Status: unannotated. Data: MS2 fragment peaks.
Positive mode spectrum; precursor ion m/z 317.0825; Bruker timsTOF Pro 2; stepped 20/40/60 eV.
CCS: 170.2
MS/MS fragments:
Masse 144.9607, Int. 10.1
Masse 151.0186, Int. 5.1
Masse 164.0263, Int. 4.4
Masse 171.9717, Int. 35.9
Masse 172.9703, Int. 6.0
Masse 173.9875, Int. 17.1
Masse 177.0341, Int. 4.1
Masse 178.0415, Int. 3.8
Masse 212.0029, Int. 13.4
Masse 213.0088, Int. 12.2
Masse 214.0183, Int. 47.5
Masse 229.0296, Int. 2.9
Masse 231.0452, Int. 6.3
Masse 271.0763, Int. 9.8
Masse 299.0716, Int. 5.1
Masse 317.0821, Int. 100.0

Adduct [M+H]+ -> M = 317.0825 - 1.0073 = 316.0752 Da
10 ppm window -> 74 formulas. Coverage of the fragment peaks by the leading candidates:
C8H15F2N4O5P +1.3 ppm, 57%
C14H18Cl2N2O2 +2.2 ppm, 88%
C13H18ClN2O3P +2.7 ppm, 90%
C11H14FN4O4P +4.9 ppm, 55%
Equal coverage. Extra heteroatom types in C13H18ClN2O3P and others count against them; C14H18Cl2N2O2 stands (+2.2 ppm, RDBE 6).
What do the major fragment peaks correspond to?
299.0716 C14H17Cl2N2O+, loss of water (H2O)
271.0763 C13H17Cl2N2+, loss of CH2O2
231.0452 C10H13Cl2N2+, loss of C4H6O2
214.0183 C10H10Cl2N+, loss of C4H9NO2
212.0029 C10H8Cl2N+, loss of C4H11NO2
173.9875 C7H6Cl2N+, loss of C7H13NO2
171.9717 C7H4Cl2N+, loss of C7H15NO2
164.0263 C9H7ClN+, loss of C5H12ClNO2
144.9607 C6H3Cl2+, loss of C8H16N2O2
Fragment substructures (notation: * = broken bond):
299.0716 *C(C)(C)C(=O)NC1CCN(c2ccc(Cl)cc2Cl)C1
231.0452 *NC1CCN(c2ccc(Cl)cc2Cl)C1
214.0183 *C1CCN(c2ccc(Cl)cc2Cl)C1
212.0029 *C1CCN(c2ccc(Cl)cc2Cl)C1
Solution: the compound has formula C14H18Cl2N2O2 and SMILES CC(C)(O)C(=O)NC1CCN(c2ccc(Cl)cc2Cl)C1.
WARNING: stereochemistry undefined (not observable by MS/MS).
